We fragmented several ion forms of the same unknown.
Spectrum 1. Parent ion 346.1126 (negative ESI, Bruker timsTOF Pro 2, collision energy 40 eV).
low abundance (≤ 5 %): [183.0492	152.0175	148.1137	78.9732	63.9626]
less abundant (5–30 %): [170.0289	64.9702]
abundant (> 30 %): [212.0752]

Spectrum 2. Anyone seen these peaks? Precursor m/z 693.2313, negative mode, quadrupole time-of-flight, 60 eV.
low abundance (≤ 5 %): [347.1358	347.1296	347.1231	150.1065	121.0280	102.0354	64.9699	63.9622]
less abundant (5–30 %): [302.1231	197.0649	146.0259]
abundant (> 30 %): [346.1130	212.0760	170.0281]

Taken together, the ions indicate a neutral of 347.1199 from 346.1126 as [M-H]-; 347.1193 from 693.2313 as [2M-H]-.
Elemental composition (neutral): C18H21NO4S. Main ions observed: from the [M-H]- precursor, 212.0752 C10H14NO2S-, 170.0289 C7H8NO2S-, 152.0175 C7H6NOS-, 78.9732 HNO2S-, 64.9702 HO2S-. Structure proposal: Cc1cc(C)c(C)c(S(=O)(=O)NCc2ccc(C(=O)O)cc2)c1C. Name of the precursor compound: 4-[(2,3,5,6-tetramethylbenzenesulfonamido)methyl]benzoic acid.
